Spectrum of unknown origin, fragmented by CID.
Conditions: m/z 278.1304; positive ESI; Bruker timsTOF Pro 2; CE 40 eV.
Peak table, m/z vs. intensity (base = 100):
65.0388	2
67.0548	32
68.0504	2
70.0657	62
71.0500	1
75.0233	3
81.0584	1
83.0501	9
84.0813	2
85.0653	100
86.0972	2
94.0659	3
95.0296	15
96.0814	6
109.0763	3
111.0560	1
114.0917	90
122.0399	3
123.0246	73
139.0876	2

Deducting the [M+H]+ adduct from the precursor gives 278.1304 - 1.0073 = 277.1231 Da.
10 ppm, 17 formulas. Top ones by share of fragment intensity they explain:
C7H16FN9S -0.8 ppm, 97%
C14H16FN3O2 +1.7 ppm, 100%
C7H13F2N9O +7.3 ppm, 100%
Fragment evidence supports C14H16FN3O2 and C7H13F2N9O equally; accepted formula C14H16FN3O2 at +1.7 ppm with RDBE 8.
Consistent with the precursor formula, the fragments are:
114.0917 C6H12NO+, loss of C8H5FN2O
95.0296 C6H4F+, loss of C8H13N3O2
85.0653 C5H9O+, loss of C9H8FN3O
70.0657 C4H8N+, loss of C10H9FN2O2
67.0548 C5H7+, loss of C9H10FN3O2
Annotation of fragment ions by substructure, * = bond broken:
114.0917 *CNC1CCCOC1
95.0296 *c1ccccc1F
85.0653 *C1CCCOC1
The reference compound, Fc1ccccc1-c1nc(CNC2CCCOC2)no1, has the formula C14H16FN3O2.
